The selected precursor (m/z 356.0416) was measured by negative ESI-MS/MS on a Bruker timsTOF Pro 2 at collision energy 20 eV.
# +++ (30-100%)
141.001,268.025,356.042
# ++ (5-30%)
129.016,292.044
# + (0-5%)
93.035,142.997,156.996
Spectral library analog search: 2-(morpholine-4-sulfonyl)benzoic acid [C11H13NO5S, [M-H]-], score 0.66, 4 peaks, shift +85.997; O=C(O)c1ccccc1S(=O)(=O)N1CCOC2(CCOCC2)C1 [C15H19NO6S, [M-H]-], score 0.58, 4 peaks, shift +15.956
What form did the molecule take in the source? [M-H]-
State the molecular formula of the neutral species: C15H13F2NO5S
Compound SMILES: O=C(O)c1cccc(S(=O)(=O)N(CCO)c2ccc(F)cc2F)c1
